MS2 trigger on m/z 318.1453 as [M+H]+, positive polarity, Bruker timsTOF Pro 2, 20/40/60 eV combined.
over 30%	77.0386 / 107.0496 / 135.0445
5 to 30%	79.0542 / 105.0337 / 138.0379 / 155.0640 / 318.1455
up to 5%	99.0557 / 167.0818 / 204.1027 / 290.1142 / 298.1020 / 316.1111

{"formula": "C16H19N3O4", "name": "2-cyclopropyl-N-[(3S,4S)-4-[(1-methyl-1H-pyrazol-4-yl)oxy]oxolan-3-yl]furan-3-carboxamide", "smiles": "Cn1cc(OC2COCC2NC(=O)c2ccoc2C2CC2)cn1"}
